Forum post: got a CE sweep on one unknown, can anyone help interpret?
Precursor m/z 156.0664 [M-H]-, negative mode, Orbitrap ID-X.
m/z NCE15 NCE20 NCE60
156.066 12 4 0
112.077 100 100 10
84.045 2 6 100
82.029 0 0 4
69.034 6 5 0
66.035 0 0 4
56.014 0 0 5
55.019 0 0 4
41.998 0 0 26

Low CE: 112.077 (C6H10NO-) most intense. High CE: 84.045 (C4H6NO-) most intense.
Assigned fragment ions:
112.077 C6H10NO-, 84.045 C4H6NO-, 41.998 CNO-
Neutral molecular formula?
C7H11NO3
Structure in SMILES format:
CNC(=O)C1(C(=O)O)CCC1
Compound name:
1-(methylcarbamoyl)cyclobutane-1-carboxylic acid
